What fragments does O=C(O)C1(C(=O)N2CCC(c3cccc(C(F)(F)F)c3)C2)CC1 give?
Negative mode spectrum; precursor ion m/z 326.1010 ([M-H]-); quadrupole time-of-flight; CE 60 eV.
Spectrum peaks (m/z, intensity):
83.051 : 716 | 84.046 : 98 | 92.049 : 52 | 94.029 : 23 | 94.031 : 26 | 108.046 : 68 | 110.062 : 638 | 125.040 : 1000 | 145.025 : 21 | 145.046 : 67 | 184.036 : 30 | 186.055 : 20.
